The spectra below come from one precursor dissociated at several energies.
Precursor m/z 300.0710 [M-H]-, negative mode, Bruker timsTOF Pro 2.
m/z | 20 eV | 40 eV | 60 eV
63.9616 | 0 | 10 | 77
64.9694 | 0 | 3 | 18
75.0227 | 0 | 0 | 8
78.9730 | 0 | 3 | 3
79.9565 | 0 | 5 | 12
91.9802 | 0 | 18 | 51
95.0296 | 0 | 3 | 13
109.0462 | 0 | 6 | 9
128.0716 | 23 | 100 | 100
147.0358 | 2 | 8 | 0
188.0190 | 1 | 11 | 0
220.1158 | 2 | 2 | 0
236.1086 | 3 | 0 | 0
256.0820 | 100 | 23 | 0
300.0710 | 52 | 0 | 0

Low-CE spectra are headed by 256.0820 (C12H15FNO2S-); high-CE spectra are headed by 128.0716 (C6H10NO2-).
Molecular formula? C13H16FNO4S
Give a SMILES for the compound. O=C(O)C1CCCN(S(=O)(=O)Cc2cccc(F)c2)C1
Identity: (3R)-1-[(3-fluorophenyl)methanesulfonyl]piperidine-3-carboxylic acid
